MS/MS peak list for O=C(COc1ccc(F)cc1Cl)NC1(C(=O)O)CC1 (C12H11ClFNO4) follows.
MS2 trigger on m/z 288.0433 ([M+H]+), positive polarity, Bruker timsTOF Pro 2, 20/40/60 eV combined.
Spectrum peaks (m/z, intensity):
tall:
97.053 [C5H7NO+] 242.038 [C11H10ClFNO2+]
medium:
128.991 [C6H3ClF+] 131.006 [C6H5ClF+] 150.073 159.001 [C7H5ClFO+] 270.033 [C12H10ClFNO3+]
short:
95.030 [C6H4F+] 108.985 111.000 [C6H4Cl+] 159.008 206.062 [C11H9FNO2+]
Ion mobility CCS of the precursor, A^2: 159.5
